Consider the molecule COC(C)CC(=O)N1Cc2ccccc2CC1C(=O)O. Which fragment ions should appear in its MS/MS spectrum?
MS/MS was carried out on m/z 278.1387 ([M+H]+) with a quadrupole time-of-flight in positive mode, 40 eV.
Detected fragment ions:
strong (> 30 %): 132.0812
medium (5–30 %): 130.0654,176.0717,178.0864
weak (≤ 5 %): 105.0709,115.0551,117.0573
